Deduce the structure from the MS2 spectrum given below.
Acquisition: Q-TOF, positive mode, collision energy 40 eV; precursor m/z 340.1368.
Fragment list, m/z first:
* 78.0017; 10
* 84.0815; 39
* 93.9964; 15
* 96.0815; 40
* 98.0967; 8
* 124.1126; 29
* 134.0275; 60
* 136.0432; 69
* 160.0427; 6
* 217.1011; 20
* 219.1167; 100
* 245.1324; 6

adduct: [M+H]+
formula: C12H25N3O4S2
smiles: CNS(=O)(=O)CCCN1CCCC(N2CCCS2(=O)=O)C1
name: 3-[3-(1,1-dioxo-1lambda6,2-thiazolidin-2-yl)piperidin-1-yl]-N-methylpropane-1-sulfonamide
